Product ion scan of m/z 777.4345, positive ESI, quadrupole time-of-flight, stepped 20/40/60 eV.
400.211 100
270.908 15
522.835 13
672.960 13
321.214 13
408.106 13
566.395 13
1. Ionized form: [2M+Na]+
2. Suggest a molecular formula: C22H27N5O
